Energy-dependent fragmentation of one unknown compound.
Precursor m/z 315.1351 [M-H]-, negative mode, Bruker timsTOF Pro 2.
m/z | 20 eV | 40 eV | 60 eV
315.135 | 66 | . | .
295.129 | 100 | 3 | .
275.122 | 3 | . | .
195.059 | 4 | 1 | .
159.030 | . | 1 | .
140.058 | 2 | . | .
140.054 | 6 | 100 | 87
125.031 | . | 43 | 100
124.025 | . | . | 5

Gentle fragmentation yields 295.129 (C15H20FN2OS-) as the main ion, while stronger fragmentation makes 125.031 (C6H7NS-) the main ion.
fragments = 295.129 C15H20FN2OS-; 140.054 C7H10NS-; 125.031 C6H7NS-
formula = C15H22F2N2OS
smiles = CC(C)(C)c1csc(CNC(=O)C2CCC(F)(F)CC2)n1
